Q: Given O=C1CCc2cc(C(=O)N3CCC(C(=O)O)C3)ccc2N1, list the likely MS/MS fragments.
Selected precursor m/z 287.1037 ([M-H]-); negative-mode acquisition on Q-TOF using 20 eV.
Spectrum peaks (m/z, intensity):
146.0621 51 C9H8NO-
189.0646 63
243.1144 999 C14H15N2O2-
287.1044 465 C15H15N2O4-
CCS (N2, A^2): 180.1
